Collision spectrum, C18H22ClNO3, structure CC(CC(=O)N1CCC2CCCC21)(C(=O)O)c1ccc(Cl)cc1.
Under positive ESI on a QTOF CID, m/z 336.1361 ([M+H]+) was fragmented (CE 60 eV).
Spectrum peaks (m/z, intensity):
67.0549 21 C5H7+
77.0391 7 C6H5+
81.0706 13 C6H9+
91.0550 8 C7H7+
93.0704 24 C7H9+
95.0861 100 C7H11+
110.0965 8 C7H12N+
138.0920 13 C8H12NO+
